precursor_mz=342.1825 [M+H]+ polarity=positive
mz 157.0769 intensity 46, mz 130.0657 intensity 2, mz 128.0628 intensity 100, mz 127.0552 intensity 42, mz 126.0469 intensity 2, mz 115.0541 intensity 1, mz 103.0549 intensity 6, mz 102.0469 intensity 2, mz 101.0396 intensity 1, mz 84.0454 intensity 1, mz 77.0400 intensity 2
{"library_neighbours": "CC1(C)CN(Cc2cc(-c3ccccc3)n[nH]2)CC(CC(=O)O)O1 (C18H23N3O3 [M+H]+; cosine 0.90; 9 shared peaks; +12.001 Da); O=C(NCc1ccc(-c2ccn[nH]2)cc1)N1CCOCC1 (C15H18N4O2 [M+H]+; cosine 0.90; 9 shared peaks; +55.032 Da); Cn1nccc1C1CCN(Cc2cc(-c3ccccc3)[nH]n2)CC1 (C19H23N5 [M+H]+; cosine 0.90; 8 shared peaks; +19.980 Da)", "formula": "C19H23N3O3", "fragments": "157.0769 C10H9N2+", "rdbe": "10", "groups": "carboxylic acid; tertiary amine; benzene ring; morpholine; pyrazole", "smiles": "O=C(O)CC1CN(Cc2cc(-c3ccccc3)n[nH]2)C2(CCC2)CO1", "instrument": "Bruker timsTOF Pro 2", "collision_energy": "60 eV"}
